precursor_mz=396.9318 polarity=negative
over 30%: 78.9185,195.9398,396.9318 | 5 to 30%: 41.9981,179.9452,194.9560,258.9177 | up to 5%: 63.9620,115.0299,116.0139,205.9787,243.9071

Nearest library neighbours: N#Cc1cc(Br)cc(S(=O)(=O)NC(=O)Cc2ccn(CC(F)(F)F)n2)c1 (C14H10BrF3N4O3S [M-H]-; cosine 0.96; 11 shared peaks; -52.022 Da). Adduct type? [M-H]-. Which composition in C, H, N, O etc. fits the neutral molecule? C14H11BrN2O3S2. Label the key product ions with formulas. 258.9177 C7H4BrN2O2S-, 243.9071 C7H3BrNO2S-, 179.9452 C7H3BrN-, 78.9185 Br-, 63.9620 O2S-, 41.9981 CNO-. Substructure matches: amide, nitrile, sulfonamide, benzene ring, thiophene, aryl bromide. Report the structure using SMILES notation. Cc1sccc1CC(=O)NS(=O)(=O)c1cc(Br)cc(C#N)c1. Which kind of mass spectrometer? Orbitrap ID-X. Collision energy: merged NCE 20/45/60.
